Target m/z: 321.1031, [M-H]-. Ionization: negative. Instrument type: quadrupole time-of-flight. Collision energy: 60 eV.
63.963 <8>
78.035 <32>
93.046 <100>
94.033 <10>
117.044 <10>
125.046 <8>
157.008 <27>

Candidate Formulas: C14H18N4O3S (+1.3 ppm), C10H17F2N6O2P (-4.6 ppm), C12H20F5O2P (-5.4 ppm), C8H20F2N4O5S (-5.8 ppm), C17H20FO3P (-9.4 ppm); 61 CHNOPSFCl formulas within 10 ppm
Formula: C14H18N4O3S
Groups: sulfonamide; pyridine; imidazole
Smiles: Cn1ccnc1C1OCCC1CNS(=O)(=O)c1cccnc1
Name: N-{[(2R,3S)-2-(1-methyl-1H-imidazol-2-yl)oxolan-3-yl]methyl}pyridine-3-sulfonamide
